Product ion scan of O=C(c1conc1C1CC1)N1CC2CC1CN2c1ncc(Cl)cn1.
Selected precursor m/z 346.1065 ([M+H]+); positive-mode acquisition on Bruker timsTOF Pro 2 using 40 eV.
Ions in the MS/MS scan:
```
    68.0139 <39>
    80.0504 <14>
    82.0660 <14>
    96.0089 <3>
    108.0449 <100>
    129.0095 <3>
    130.0176 <4>
    136.0398 <39>
    142.0172 <8>
    153.0220 <3>
    154.0184 <3>
    166.0170 <2>
    167.0378 <3>
    168.0335 <6>
    179.0246 <6>
    180.0324 <7>
    182.0487 <4>
    192.0332 <6>
    194.0484 <74>
    211.0752 <22>
```
CCS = 182.2
